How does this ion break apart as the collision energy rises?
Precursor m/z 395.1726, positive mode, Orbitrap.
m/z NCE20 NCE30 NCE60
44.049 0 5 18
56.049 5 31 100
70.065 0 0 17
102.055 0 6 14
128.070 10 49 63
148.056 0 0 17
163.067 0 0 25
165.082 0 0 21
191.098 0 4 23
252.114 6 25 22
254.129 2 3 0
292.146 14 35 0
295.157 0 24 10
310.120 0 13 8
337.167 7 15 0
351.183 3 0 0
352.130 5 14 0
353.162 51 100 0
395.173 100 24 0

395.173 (C18H24FN4O5+) rules the low-energy spectrum, and 56.049 (C3H6N+) rules the high-energy one.
Question: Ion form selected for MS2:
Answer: [M+H]+
Question: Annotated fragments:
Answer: 353.162 C16H22FN4O4+, 352.130 C16H19FN3O5+, 337.167 C16H22FN4O3+, 310.120 C14H17FN3O4+, 295.157 C14H20FN4O2+, 292.146 C15H19FN3O2+, 252.114 C12H15FN3O2+, 191.098 C11H12FN2+
Question: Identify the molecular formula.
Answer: C18H23FN4O5
Question: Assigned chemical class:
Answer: Organoheterocyclic compounds > Diazinanes > Piperazines
Question: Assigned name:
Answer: Eperezolid
Question: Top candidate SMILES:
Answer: OCC(=O)N1CCN(c2ccc(N3CC(CNC(C)=O)OC3=O)cc2F)CC1
